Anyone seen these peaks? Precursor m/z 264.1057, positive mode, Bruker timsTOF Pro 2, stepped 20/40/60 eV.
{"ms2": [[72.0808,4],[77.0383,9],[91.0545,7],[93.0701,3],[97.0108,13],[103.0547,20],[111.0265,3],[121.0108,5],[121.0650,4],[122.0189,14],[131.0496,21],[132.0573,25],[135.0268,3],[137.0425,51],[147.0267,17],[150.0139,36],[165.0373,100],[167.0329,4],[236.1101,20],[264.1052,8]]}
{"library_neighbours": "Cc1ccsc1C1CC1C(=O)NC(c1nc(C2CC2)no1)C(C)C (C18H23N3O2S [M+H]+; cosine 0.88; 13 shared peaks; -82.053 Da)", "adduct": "[M+H-NH3]+", "neutral_mass": "280.1245", "candidate_formulas": "C14H17F5 (-0.2 ppm), C14H20N2O2S (+1.5 ppm), C16H21ClO2 (+7.0 ppm), C10H20N2O7 (-7.4 ppm); 23 CHNOPSFCl formulas within 10 ppm", "formula": "C14H20N2O2S", "fragments": "165.0373 C9H9OS+, 150.0139 C8H6OS+, 137.0425 C8H9S+", "rdbe": "6", "smiles": "Cc1ccc(C2CC2C(=O)NCC(C)(C)C(N)=O)s1"}
